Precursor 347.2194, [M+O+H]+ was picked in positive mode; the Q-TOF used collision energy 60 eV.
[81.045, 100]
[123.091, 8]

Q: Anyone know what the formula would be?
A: C17H26N6O
Q: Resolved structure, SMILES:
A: CNC(=O)C1CN(Cc2cnn(C(C)C)c2)CC1c1cnn(C)c1
